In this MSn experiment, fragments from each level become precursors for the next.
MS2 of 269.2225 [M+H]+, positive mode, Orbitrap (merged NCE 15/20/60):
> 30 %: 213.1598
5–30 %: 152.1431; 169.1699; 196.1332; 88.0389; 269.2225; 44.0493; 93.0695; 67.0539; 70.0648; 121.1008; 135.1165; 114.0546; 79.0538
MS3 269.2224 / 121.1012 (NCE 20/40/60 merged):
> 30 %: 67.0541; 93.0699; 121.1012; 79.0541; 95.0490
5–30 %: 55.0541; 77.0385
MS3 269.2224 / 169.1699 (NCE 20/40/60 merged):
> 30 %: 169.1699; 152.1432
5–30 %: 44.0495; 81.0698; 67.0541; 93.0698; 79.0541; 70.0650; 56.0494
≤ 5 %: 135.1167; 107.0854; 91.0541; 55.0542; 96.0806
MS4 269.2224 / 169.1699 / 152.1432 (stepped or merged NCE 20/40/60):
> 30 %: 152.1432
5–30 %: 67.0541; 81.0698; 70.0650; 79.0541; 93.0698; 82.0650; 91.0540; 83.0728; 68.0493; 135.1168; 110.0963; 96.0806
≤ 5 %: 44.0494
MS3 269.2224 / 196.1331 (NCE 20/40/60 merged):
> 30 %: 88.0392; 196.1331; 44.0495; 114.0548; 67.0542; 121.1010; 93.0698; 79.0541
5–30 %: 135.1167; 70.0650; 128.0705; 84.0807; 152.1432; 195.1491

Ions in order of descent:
C15H29N2O2+, minus C6H16N2O2 gives C9H13+
C15H29N2O2+, minus C5H8O2 gives C10H21N2+, minus H3N gives C10H18N+
C15H29N2O2+, minus C4H11N gives C11H18NO2+
1. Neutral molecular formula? C15H28N2O2
2. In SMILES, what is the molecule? CC(C)(C)OC(=O)N1CCCC2(CCCC(N)C2)C1
